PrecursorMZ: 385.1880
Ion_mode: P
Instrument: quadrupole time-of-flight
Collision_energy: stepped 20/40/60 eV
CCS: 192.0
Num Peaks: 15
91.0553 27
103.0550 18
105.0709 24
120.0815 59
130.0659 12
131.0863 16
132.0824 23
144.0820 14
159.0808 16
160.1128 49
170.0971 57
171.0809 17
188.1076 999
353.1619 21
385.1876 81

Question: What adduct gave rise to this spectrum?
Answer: [M+H]+
Question: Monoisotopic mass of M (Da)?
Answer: 384.1798
Question: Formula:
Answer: C20H24N4O4
Question: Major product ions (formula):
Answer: 188.1076 C12H14NO+; 170.0971 C12H12N+; 160.1128 C11H14N+; 120.0815 C8H10N+
Question: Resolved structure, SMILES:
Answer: COCCn1nc(C(=O)NC(CN2CCCC2=O)c2ccccc2)ccc1=O
